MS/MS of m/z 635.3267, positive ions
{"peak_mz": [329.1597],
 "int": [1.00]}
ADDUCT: [2M+Na]+
FORMULA: C15H22N4O3
PRECURSOR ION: C30H44N8NaO6+
INSTRUMENT: Bruker timsTOF Pro 2
COLLISION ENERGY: 40 eV
CCS: 241.0
